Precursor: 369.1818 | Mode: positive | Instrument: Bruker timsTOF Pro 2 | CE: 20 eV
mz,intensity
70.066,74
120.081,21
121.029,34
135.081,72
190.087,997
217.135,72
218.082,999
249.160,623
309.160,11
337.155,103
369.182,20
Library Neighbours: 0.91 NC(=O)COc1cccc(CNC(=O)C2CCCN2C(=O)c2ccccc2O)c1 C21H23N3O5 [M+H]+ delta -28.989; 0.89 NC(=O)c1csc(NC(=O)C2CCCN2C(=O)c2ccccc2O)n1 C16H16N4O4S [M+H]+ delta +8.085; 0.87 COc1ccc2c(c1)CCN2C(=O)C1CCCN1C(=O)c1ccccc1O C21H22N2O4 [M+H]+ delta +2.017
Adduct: [M+H]+
Candidate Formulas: C21H24N2O4 (+2.5 ppm), C16H24F4N2O3 (+6.0 ppm), C8H24ClF3N10O (-8.1 ppm); 67 CHNOPSFCl formulas within 10 ppm
Formula: C21H24N2O4
Fragments: 249.160 C14H21N2O2+, 218.082 C12H12NO3+, 190.087 C11H12NO2+
Diagnostic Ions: 70.066 = pyrrolinium (proline/pyrrolidine immonium)
Smiles: COCc1ccc(CNC(=O)C2CCCN2C(=O)c2ccccc2O)cc1
